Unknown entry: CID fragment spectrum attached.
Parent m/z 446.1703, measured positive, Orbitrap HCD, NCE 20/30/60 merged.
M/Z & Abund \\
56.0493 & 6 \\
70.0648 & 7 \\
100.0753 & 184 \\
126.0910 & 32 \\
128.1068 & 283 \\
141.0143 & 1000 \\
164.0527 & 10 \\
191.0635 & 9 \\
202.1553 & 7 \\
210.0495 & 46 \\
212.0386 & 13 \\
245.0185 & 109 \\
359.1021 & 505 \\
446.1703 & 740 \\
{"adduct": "[M+H]+", "formula": "C23H25F2N3O2S", "groups": "amide, tertiary amine, benzene ring, morpholine, thiazole, aryl fluoride", "smiles": "Cc1ccc(C)c2sc(N(CCCN3CCOCC3)C(=O)c3ccc(F)cc3F)nc12"}
